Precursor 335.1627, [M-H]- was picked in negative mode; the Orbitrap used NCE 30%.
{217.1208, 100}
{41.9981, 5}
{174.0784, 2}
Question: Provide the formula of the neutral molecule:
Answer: C18H20N6O
Question: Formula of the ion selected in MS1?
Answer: C18H19N6O-
Question: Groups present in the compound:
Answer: amide, benzene ring, pyrazole, pyrimidine
Question: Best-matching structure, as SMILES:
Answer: Cc1nc(NCCNC(=O)Cc2ccccc2)cc(-n2cccn2)n1
